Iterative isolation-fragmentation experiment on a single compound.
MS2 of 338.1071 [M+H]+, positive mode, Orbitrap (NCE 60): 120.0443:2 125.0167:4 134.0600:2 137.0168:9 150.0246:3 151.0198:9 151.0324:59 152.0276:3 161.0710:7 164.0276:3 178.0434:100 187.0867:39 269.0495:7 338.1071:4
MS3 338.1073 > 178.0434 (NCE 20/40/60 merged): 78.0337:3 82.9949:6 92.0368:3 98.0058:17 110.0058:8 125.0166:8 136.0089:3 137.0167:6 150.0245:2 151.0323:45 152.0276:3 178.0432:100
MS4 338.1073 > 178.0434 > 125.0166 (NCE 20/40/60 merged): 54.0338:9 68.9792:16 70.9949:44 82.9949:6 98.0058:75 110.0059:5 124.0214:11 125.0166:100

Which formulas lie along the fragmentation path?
C17H16N5OS+ -(C9H8N2O)-> C8H8N3S+ -(C3H3N)-> C5H5N2S+
Question: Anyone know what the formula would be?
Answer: C17H15N5OS
Question: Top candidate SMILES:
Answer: c1ccc2oc(N3CCN(c4nc5cnccc5s4)CC3)nc2c1
